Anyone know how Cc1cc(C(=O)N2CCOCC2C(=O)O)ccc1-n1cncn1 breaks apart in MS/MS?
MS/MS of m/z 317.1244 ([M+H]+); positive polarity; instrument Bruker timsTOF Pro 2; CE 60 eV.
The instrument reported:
(77.0390 16) C6H5+, (79.0547 10), (89.0390 79) C7H5+, (91.0547 20) C7H7+, (104.0502 25) C7H6N+, (106.0655 10) C7H8N+, (107.0497 16), (116.0501 9) C8H6N+, (117.0341 16) C8H5O+, (118.0417 8), (118.0653 9) C8H8N+, (131.0611 82), (133.0767 11), (158.0721 8) C9H8N3+, (159.0745 100), (160.0832 14), (173.0944 10), (204.0780 34), (215.0933 9) C11H11N4O+
CCS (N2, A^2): 185.1
